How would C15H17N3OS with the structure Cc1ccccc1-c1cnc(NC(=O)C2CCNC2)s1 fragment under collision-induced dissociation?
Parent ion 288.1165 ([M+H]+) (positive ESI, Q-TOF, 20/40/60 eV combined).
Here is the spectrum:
M/Z|norm. int. (%)|ion
69.0335|5|C4H5O+
70.0656|18|C4H8N+
98.0603|81|C5H8NO+
105.0699|8|
115.0547|15|
116.0619|10|
117.0612|7|
130.0658|5|
134.0190|14|
147.0264|4|
149.0415|14|
164.0530|2|
191.0644|100|C10H11N2S+
193.0618|6|
203.0642|37|C11H11N2S+
205.0636|2|
217.0438|5|C11H9N2OS+
259.0907|3|C14H15N2OS+
271.0902|3|C15H15N2OS+
288.1172|60|C15H18N3OS+
Ion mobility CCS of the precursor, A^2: 173.0
